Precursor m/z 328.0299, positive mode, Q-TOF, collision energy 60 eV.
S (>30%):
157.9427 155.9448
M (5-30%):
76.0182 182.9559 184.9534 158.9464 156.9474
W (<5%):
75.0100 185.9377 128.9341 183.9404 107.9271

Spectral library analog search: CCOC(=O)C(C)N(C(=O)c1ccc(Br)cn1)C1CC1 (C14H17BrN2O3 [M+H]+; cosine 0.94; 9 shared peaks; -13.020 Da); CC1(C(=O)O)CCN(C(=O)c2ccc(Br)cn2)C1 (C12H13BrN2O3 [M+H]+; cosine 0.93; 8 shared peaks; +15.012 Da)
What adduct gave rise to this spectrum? [M+H]+
What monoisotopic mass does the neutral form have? 327.0219
What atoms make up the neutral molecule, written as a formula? C12H14BrN3O3
Proposed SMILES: O=C(CO)N1CCN(C(=O)c2ccc(Br)cn2)CC1
Proper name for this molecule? 1-[4-(5-bromopyridine-2-carbonyl)piperazin-1-yl]-2-hydroxyethan-1-one
